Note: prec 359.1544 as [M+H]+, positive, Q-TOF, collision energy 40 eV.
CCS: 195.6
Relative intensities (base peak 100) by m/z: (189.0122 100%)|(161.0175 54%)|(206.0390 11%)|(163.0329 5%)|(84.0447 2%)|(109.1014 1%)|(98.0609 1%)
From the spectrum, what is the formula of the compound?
C18H22N4O2S
What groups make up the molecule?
amide, lactam, pyridine, thiazole
Structure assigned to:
N-[(2S,3R)-2-tert-butyl-6-oxopiperidin-3-yl]-2-(pyridin-2-yl)-1,3-thiazole-5-carboxamide
Structure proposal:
CC(C)(C)C1NC(=O)CCC1NC(=O)c1cnc(-c2ccccn2)s1
